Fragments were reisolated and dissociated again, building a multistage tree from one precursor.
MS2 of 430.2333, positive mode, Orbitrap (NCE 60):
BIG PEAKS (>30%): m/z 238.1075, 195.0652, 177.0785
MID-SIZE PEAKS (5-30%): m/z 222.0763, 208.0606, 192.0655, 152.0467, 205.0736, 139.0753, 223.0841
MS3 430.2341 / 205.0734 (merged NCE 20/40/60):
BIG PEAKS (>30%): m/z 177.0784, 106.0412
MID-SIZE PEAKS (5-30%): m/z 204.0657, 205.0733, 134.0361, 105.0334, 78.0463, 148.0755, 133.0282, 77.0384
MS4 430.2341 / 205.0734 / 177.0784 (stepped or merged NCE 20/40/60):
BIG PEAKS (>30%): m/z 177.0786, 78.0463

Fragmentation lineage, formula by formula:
C23H32N3O5+, minus C12H21N2O2 gives C11H11NO3+, minus CO gives C10H11NO2+
Precursor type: [M+H]+
Formula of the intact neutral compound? C23H31N3O5
Resolved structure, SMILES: COc1ccccc1N1CCN(CCNC(=O)c2cc(OC)c(OC)c(OC)c2)CC1
